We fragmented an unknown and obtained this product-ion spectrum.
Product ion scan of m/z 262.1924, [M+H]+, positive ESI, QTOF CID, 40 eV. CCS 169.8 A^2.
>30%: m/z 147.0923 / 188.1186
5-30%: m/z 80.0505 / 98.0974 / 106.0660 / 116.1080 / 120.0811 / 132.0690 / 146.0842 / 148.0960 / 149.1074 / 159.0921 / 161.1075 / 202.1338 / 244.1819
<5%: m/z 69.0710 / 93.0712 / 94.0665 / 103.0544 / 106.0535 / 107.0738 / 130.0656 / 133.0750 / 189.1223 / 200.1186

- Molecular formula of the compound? C15H23N3O
- Which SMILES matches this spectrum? CC(C)C(O)CN1CCc2nc(C3CC3)ncc2C1
